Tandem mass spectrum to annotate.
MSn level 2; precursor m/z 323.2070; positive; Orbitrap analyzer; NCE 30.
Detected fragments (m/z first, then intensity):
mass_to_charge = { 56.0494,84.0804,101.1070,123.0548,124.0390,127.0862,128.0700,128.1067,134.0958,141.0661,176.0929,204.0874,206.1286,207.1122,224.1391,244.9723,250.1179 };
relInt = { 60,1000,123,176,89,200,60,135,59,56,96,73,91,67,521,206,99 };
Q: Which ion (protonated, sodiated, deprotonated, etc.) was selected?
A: [M+H]+
Q: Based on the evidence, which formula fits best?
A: C16H26N4O3
Q: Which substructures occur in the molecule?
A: amide, urea, piperidine
Q: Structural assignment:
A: Cc1cc(CC(=O)NC2CCN(C(=O)NC(C)(C)C)CC2)no1
